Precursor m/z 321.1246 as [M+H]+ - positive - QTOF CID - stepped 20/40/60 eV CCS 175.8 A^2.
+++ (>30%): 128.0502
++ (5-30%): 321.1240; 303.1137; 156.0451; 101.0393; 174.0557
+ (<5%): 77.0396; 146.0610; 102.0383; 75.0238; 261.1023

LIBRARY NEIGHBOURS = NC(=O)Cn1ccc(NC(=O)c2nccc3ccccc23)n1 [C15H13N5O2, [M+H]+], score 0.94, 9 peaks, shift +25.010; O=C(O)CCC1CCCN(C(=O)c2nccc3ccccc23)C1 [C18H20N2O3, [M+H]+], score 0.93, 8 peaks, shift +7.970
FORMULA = C19H16N2O3
FRAGMENTS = 303.1137 C19H15N2O2+, 156.0451 C10H6NO+, 128.0502 C9H6N+
DIAGNOSTIC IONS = 77.0396 = phenyl
RDBE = 13
NAME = 3-[4-(isoquinoline-1-amido)phenyl]propanoic acid
SMILES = O=C(O)CCc1ccc(NC(=O)c2nccc3ccccc23)cc1
